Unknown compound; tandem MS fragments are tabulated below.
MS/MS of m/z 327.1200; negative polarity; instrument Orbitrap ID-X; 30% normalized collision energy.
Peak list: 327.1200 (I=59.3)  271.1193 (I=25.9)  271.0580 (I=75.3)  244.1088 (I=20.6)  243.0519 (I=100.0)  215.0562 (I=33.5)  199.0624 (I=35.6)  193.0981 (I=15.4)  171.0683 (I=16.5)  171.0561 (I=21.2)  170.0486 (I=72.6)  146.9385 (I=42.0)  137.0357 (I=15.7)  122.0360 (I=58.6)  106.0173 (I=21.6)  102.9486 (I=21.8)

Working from [M-H]-: M = 327.1200 + 1.0073 = 328.1273 Da.
Formula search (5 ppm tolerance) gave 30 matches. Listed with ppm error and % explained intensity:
C10H17ClN10O -0.8 ppm, 80%
C11H20F3N4O2P -1.0 ppm, 79%
C15H16N6O3 -3.4 ppm, 89%
C15H16N6O3 explains the most fragment signal, so it is taken as the formula (-3.4 ppm, 11 rings plus double bonds).
Consistent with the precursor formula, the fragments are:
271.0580 C11H7N6O3-, loss of butene (C4H8)
244.1088 C13H14N3O2-, loss of C2HN3O
Proposed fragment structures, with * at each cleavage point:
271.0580 *OC(=O)c1ccc(-n2[nH]cc(-n3ccnn3)c2=O)nc1
Structure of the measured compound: IOX4, C15H16N6O3, CC(C)(C)OC(=O)c1ccc(-n2[nH]cc(-n3ccnn3)c2=O)nc1.
